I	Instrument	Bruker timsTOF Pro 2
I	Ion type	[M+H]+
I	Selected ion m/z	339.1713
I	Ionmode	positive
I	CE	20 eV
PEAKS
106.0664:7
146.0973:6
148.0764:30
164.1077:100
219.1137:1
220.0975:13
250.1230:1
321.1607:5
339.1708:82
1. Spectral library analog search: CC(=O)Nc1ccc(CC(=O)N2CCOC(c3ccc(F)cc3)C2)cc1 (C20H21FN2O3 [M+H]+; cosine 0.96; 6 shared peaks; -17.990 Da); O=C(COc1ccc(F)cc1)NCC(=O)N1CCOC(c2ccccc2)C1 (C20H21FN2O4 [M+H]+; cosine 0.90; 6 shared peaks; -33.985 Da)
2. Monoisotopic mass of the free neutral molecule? 338.1630
3. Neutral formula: C20H22N2O3
4. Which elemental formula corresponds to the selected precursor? C20H23N2O3+
5. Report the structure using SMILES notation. CC(=O)Nc1ccc(CC(=O)N2CCOC(c3ccccc3)C2)cc1
6. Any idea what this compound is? N-{4-[2-oxo-2-(2-phenylmorpholin-4-yl)ethyl]phenyl}acetamide
